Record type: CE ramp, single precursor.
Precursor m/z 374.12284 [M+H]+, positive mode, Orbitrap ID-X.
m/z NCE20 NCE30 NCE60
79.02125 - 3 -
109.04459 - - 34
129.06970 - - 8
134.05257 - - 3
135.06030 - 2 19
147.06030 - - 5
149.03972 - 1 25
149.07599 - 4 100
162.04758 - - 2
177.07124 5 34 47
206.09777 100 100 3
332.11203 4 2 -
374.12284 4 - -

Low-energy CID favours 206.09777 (C12H13FNO+), whereas high-energy CID favours 149.07599 (C10H10F+).
Exercise: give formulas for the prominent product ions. 206.09777 C12H13FNO+, 177.07124 C11H10FO+, 149.07599 C10H10F+, 149.03972 C9H6FO+, 135.06030 C9H8F+, 109.04459 C7H6F+. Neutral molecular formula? C20H20FNO3S. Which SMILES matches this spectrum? CC(=O)Oc1cc2c(s1)CCN(C(C(=O)C1CC1)c1ccccc1F)C2. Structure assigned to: Prasugrel.
